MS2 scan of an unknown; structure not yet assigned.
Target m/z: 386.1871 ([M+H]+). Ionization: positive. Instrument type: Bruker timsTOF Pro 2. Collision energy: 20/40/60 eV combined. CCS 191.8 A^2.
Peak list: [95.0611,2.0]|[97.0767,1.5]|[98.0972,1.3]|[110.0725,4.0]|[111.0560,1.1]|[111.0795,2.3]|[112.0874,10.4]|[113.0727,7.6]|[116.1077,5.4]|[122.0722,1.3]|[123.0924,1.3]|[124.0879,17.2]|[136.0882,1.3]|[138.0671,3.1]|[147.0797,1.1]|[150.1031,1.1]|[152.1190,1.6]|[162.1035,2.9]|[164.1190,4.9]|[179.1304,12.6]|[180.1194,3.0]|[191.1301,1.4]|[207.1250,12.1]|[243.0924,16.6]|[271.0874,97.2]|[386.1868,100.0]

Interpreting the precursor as [M+H]+ gives M = 386.1871 - 1.0073, i.e. 385.1798 Da.
My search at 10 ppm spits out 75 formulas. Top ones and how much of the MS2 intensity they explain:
C11H22F3N9O3 +0.1 ppm, 100%
C21H24FN3O3 -0.9 ppm, 100%
C12H26F2N7O3P -1.2 ppm, 100%
C24H23N3O2 +2.1 ppm, 99%
C16H27N5O4S +3.8 ppm, 100%
Both C16H27N5O4S and C11H22F3N9O3 annotate the same product ions, yet the formula is C16H27N5O4S (+3.8 ppm, RDBE 6).
MS2 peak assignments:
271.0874 C10H15N4O3S+, loss of C6H13NO
243.0924 C9H15N4O2S+, loss of C7H13NO2
207.1250 C10H15N4O+, loss of C6H13NO3S
179.1304 C9H15N4+, loss of C7H13NO4S
164.1190 C9H14N3+, loss of C7H14N2O4S
124.0879 C6H10N3+, loss of C10H18N2O4S
116.1077 C6H14NO+, loss of C10H14N4O3S
113.0727 C5H9N2O+, loss of C11H19N3O3S
112.0874 C5H10N3+, loss of C11H18N2O4S
Assigned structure Cc1cc(N2CCCC(NS(=O)(=O)N3CC(C)OC(C)C3)C2=O)n(C)n1; molecular formula C16H27N5O4S.
